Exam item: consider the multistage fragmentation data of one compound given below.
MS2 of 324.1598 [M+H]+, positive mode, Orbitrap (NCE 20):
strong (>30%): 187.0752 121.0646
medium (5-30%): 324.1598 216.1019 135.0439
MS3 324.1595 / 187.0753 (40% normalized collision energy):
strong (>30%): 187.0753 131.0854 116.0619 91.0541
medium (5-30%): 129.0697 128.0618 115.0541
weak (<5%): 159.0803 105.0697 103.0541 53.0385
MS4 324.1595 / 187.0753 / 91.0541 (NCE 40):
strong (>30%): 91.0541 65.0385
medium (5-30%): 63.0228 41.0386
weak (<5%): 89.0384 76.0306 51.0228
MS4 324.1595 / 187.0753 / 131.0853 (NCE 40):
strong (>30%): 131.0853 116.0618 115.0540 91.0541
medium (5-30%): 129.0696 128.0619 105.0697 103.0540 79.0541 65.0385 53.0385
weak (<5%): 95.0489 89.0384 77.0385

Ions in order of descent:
C20H22NO3+, minus C8H11NO gives C12H11O2+, minus C5H4O2 gives C7H7+
C20H22NO3+, minus C8H11NO gives C12H11O2+, minus C2O2 gives C10H11+
{"formula": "C20H21NO3", "smiles": "COc1ccc(CNC(=O)c2oc3c(C)c(C)ccc3c2C)cc1", "name": "N-(4-methoxybenzyl)-3,6,7-trimethyl-1-benzofuran-2-carboxamide"}
